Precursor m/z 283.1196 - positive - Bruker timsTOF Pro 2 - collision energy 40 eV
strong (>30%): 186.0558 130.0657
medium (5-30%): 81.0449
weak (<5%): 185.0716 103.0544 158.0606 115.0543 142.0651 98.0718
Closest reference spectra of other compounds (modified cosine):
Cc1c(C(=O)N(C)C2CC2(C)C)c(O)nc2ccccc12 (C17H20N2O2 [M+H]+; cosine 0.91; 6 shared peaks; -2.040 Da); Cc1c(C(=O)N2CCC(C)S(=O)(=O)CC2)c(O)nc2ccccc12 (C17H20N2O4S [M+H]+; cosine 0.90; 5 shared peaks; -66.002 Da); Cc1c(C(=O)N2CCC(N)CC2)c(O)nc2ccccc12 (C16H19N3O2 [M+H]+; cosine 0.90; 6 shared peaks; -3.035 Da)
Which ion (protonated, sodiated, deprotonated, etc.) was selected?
[M+H]+
Monoisotopic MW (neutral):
282.1117
Molecular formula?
C15H14N4O2
Label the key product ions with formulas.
186.0558 C11H8NO2+, 130.0657 C9H8N+, 81.0449 C4H5N2+
Predicted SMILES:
c1c[nH]c(CNC(=O)c2c(O)nc3ccccc3c2C)n1
